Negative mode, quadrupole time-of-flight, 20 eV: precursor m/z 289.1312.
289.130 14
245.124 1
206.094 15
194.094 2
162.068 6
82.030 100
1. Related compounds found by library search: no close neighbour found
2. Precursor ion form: [M-H]-
3. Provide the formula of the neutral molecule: C14H18N4O3
4. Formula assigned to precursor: C14H17N4O3-
5. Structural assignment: Cc1cc(CNC(=O)c2n[nH]c3c2CC(C)OC3C)no1
